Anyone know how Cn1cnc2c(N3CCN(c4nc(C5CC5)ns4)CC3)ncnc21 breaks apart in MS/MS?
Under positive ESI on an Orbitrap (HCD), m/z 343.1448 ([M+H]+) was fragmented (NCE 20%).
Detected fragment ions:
LARGE (above 30% of base peak):
343.1447 [C15H19N8S+]
MEDIUM (5-30%):
176.0932 [C8H10N5+]
SMALL (below 5%):
259.0762
